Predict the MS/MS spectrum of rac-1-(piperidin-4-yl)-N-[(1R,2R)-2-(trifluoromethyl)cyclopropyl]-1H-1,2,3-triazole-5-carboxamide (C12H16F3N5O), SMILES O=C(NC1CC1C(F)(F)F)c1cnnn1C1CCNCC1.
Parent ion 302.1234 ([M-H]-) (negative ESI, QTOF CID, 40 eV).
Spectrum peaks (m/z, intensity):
68.0250	7	C2H2N3-
84.0261	30
95.0613	17
102.0163	5	C4H2F2N-
123.0933	100
130.0115	10	C5H2F2NO-
133.0527	9
150.0246	7
179.0403	5
199.0437	7	C7H5F2N4O-
